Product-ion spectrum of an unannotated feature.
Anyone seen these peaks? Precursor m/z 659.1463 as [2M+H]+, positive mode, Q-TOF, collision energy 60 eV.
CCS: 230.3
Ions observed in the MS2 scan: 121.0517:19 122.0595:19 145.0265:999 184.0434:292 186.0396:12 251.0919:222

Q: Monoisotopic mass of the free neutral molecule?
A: 329.0697
Q: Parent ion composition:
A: C30H29F6N2O4S2+
Q: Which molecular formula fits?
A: C15H14F3NO2S
Q: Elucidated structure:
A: Cc1ccc(NCc2cc(F)c(F)c(F)c2)cc1S(C)(=O)=O
Q: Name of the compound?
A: 3-methanesulfonyl-4-methyl-N-[(3,4,5-trifluorophenyl)methyl]aniline
